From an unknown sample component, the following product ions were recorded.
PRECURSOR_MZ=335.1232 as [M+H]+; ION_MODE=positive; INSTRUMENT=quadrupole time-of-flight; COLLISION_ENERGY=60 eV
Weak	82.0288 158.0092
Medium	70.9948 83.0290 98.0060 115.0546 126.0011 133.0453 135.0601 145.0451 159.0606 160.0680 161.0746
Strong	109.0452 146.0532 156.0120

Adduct [M+H]+ -> M = 335.1232 - 1.0073 = 334.1159 Da
77 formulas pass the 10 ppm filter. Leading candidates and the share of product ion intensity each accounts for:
C14H20F2N2O3S -1.0 ppm, 94%
C15H13F3N6 +1.6 ppm, 91%
C17H19FN2O2S +2.4 ppm, 100%
best_formula=C17H19FN2O2S ppm_error=+2.4 rdbe=9
What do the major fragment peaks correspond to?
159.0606 C11H8F+, loss of C6H12N2O2S
156.0120 C6H6NO2S+, loss of C11H14FN
146.0532 C10H7F+, loss of C7H13N2O2S
145.0451 C10H6F+, loss of C7H14N2O2S
135.0601 C9H8F+, loss of C8H12N2O2S
133.0453 C9H6F+, loss of C8H14N2O2S
115.0546 C9H7+, loss of C8H13FN2O2S
109.0452 C7H6F+, loss of C10H14N2O2S; fluorobenzyl
98.0060 C4H4NS+, loss of C13H16FNO2
Cleaved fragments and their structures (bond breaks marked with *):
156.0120 *C(=O)c1csc(COC)n1
135.0601 *CCC(*)c1ccc(F)cc1
133.0453 *CCC(*)c1ccc(F)cc1
109.0452 *C(*)c1ccc(F)cc1
Solution: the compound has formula C17H19FN2O2S and SMILES COCc1nc(C(=O)N2CCCCC2c2ccc(F)cc2)cs1.
